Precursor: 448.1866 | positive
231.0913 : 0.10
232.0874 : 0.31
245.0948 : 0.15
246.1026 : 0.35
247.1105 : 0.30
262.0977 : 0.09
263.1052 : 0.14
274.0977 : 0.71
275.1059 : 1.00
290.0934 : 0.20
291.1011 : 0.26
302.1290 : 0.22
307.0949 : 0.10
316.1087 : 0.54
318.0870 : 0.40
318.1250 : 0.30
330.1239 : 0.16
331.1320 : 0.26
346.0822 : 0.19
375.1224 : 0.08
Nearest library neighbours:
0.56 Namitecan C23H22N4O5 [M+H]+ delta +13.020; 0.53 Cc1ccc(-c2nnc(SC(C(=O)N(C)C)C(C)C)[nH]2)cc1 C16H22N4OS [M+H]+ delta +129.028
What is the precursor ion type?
[M+H]+
Candidate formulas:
C25H25N3O5 (-0.2 ppm), C18H35Cl2NO7 (+0.6 ppm), C13H25F4N9O2S (+1.2 ppm), C16H31ClFN3O8 (+2.1 ppm), C24H30ClNO5 (-4.3 ppm); 88 CHNOPSFCl formulas within 5 ppm
Formula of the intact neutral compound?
C25H25N3O5
Top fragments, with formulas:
318.0870 C18H12N3O3+, 316.1087 C19H14N3O2+, 274.0977 C17H12N3O+
Q: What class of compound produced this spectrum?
Alkaloids and derivatives / Camptothecins
Which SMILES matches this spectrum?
CCC1(O)C(=O)OCc2c1cc1n(c2=O)Cc2c-1nc1ccccc1c2C=NOC(C)(C)C
Chemical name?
Gimatecan
Which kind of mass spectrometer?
Orbitrap ID-X
Which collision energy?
NCE 60%
